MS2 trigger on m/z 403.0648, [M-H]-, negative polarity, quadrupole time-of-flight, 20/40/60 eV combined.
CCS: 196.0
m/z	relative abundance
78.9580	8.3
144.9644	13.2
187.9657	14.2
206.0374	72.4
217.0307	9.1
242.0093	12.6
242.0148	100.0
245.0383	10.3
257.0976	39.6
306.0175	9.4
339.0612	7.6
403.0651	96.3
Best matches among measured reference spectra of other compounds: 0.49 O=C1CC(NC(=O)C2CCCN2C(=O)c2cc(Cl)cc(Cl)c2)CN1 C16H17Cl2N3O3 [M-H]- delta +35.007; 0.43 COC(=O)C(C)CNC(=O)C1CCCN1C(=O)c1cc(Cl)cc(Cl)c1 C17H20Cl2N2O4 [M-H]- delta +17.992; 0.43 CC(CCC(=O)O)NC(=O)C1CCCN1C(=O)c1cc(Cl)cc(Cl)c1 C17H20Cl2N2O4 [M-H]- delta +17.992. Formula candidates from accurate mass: C23H14ClFN2O2 (-1.8 ppm), C17H22Cl2N2O3S (-1.8 ppm), C24H17FOS2 (+3.9 ppm); 245 CHNOPSFCl formulas within 10 ppm. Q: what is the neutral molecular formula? C17H22Cl2N2O3S. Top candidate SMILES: CC(CCS(C)=O)NC(=O)C1CCCN1C(=O)c1cc(Cl)cc(Cl)c1. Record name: 1-(3,5-dichlorobenzoyl)-N-(4-methanesulfinylbutan-2-yl)pyrrolidine-2-carboxamide.
